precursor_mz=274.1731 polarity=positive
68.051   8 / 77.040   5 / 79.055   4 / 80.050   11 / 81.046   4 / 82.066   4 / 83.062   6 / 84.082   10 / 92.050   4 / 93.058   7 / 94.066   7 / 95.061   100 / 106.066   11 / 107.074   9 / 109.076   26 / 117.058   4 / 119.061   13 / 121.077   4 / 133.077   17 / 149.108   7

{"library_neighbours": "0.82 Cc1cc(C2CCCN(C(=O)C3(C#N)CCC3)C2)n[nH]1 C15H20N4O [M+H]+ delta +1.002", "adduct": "[M+H]+", "candidate_formulas": "C8H19N9O2 (-1.3 ppm), C13H21F2N3O (+2.0 ppm), C16H20FN3 (+6.2 ppm); 7 CHNOPSFCl formulas within 10 ppm", "formula": "C13H21F2N3O", "precursor_ion": "C13H22F2N3O+", "fragments": "109.076 C6H9N2+; 106.066 C4H9FNO+; 84.082 C5H10N+", "smiles": "C(CN1Cc2cn[nH]c2CC(C)(C)C1)OCC(F)F", "name": "5-[2-(2,2-difluoroethoxy)ethyl]-7,7-dimethyl-1H,4H,5H,6H,7H,8H-pyrazolo[4,3-c]azepine", "instrument": "Bruker timsTOF Pro 2", "collision_energy": "60 eV", "ccs": "156.3"}
